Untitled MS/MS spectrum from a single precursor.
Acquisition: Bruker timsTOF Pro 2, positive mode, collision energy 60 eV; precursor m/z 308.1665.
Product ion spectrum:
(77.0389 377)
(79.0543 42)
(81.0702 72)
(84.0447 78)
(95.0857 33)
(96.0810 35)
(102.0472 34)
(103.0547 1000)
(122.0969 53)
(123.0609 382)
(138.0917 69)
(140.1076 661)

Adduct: [M+H]+
Precursor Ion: C17H23FNO3+
Diagnostic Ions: 77.0389 = phenyl
Formula: C17H22FNO3
Smiles: CC(C(=O)N1CCCCC1CCC(=O)O)c1ccccc1F
